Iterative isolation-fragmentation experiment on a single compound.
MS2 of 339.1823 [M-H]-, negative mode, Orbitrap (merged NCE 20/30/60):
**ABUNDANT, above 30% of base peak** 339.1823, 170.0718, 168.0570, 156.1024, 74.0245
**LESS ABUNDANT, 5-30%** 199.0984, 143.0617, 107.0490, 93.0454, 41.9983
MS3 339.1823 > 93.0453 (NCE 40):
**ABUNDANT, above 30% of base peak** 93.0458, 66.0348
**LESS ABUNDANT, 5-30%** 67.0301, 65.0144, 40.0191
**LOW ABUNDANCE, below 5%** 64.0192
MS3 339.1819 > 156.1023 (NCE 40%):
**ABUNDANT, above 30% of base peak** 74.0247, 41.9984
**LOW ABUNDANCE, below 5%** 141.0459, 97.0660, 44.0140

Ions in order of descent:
C19H23N4O2- -(C14H18N2O2)-> C5H5N2-
C19H23N4O2- -(C11H9N3)-> C8H14NO2-
Molecular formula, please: C19H24N4O2. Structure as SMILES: O=C(COC1CCCCC1)N1CCc2[nH]cnc2C1c1cccnc1.
